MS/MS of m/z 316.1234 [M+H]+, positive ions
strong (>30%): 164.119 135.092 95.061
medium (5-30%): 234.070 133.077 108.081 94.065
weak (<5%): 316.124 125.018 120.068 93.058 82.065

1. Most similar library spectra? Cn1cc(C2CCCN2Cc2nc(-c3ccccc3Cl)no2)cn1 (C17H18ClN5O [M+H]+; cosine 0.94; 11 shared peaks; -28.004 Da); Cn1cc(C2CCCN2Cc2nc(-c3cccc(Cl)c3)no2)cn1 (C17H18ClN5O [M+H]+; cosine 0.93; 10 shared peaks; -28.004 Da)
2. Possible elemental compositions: C15H17N5OS (+2.4 ppm), C20H14FN3 (-3.3 ppm), C16H18N3O2P (+7.8 ppm); 43 CHNOPSFCl formulas within 10 ppm
3. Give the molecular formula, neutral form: C15H17N5OS
4. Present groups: tertiary amine, pyrrolidine, thiophene, pyrazole
5. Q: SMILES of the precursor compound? Cn1cc(C2CCCN2Cc2nc(-c3ccsc3)no2)cn1
6. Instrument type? Bruker timsTOF Pro 2
7. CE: 20/40/60 eV combined
8. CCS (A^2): 175.2
